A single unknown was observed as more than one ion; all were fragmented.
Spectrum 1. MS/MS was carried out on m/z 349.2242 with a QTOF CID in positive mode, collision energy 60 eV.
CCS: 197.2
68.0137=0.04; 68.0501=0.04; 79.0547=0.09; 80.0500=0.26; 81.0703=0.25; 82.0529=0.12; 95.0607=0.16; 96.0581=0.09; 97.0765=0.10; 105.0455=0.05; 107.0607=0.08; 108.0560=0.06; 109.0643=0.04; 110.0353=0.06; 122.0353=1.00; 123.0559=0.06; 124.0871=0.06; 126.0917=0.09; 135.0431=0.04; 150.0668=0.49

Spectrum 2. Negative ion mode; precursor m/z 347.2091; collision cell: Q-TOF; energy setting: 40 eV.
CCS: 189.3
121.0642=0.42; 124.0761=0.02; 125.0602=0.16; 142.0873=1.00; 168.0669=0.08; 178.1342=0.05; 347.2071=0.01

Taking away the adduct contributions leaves 348.2169 from 349.2242 as [M+H]+, 348.2164 from 347.2091 as [M-H]-.
FORMULA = C18H28N4O3
FRAGMENTS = from the [M-H]- precursor, 178.1342 C10H16N3-, 168.0669 C8H10NO3-, 142.0873 C7H12NO2-, 125.0602 C7H9O2-
SMILES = CCC(C)n1ncc(NC(=O)NC2CCC(C(=O)O)CC2)c1C1CC1
